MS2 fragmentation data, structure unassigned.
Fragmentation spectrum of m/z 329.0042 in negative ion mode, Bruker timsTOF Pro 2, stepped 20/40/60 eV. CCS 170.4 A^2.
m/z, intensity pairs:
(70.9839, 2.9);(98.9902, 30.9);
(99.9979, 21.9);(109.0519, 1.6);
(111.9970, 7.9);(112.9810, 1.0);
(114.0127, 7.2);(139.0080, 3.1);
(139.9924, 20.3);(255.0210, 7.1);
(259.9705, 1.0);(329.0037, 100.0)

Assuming [M-H]-, what neutral mass results? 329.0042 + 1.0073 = 330.0115 Da.
Candidates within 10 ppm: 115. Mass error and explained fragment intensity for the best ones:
C10H10F4N2O2S2 -1.5 ppm, 100%
C8H15N2O6PS2 +1.7 ppm, 100%
C12H12Cl2N4OS +1.8 ppm, 100%
C11H6N8OS2 +2.7 ppm, 100%
In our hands C12H12Cl2N4OS and C11H6N8OS2 covered the product ions equally; we went with C12H12Cl2N4OS (+1.8 ppm, RDBE 8).
Consistent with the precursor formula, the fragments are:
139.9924 C4H2N3OS-, loss of C8H9Cl2N
114.0127 C3H4N3S-, loss of C9H7Cl2NO
111.9970 C3H2N3S-, loss of C9H9Cl2NO
99.9979 C2H2N3S-, loss of C10H9Cl2NO
98.9902 C4H3OS-, loss of C8H8Cl2N4
Substructures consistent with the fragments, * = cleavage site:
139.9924 *C(=O)CSc1nnc[nH]1
114.0127 *CSc1nnc[nH]1
111.9970 *CSc1nnc[nH]1
99.9979 *Sc1nnc[nH]1
Final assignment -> N-[1-(2,4-dichlorophenyl)ethyl]-2-(4H-1,2,4-triazol-3-ylsulfanyl)acetamide, C12H12Cl2N4OS, CC(NC(=O)CSc1nnc[nH]1)c1ccc(Cl)cc1Cl
The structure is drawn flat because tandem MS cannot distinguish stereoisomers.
